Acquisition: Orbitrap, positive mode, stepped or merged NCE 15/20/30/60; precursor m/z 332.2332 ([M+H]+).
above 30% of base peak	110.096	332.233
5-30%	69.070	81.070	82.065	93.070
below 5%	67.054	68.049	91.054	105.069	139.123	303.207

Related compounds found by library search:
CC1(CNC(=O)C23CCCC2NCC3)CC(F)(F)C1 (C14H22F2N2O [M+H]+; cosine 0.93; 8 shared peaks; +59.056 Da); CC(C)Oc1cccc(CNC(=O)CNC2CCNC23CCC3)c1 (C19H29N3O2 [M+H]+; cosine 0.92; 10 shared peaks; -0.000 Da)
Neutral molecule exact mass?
331.2260
Molecular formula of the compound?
C19H29N3O2
Which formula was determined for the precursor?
C19H30N3O2+
MS2 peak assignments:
139.123 C8H15N2+; 110.096 C7H12N+; 105.069 C8H9+; 93.070 C7H9+; 82.065 C5H8N+; 81.070 C6H9+; 69.070 C5H9+; 67.054 C5H7+
Structure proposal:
CCOCc1ccc(CNC(=O)CNC2CCNC23CCC3)cc1
